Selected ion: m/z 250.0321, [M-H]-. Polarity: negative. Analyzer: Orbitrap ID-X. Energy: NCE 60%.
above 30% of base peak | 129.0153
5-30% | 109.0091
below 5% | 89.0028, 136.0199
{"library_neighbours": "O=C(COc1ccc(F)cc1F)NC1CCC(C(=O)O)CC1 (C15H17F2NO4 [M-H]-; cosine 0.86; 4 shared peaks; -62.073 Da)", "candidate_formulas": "C12H7F2NO3 (-0.1 ppm), C5H13ClF2N3O2P (-3.3 ppm), C7H10F5NOS (-3.8 ppm), C6H8F2N5O2P (+4.0 ppm), C15H9NOS (-4.4 ppm); 14 CHNOPSFCl formulas within 5 ppm", "formula": "C12H7F2NO3", "fragments": "129.0153 C6H3F2O-; 109.0091 C6H2FO-; 89.0028 C6HO-", "smiles": "O=C(O)c1ccnc(Oc2ccc(F)cc2F)c1"}
